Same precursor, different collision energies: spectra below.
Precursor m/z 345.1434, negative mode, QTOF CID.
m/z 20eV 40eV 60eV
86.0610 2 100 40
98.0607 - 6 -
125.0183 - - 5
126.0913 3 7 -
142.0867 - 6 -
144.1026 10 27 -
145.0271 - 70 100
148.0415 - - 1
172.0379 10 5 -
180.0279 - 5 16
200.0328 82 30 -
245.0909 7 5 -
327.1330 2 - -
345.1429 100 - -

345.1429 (C16H20F3N2O3-) rules the low-energy spectrum, and 145.0271 (C7H4F3-) rules the high-energy one.
Which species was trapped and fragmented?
[M-H]-
Which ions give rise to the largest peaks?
200.0328 C9H5F3NO-, 172.0379 C8H5F3N-, 145.0271 C7H4F3-, 144.1026 C7H14NO2-, 86.0610 C4H8NO-
Formula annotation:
C16H21F3N2O3
In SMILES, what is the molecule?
CN(CC1(O)CCOCC1)C(=O)NCc1ccc(C(F)(F)F)cc1
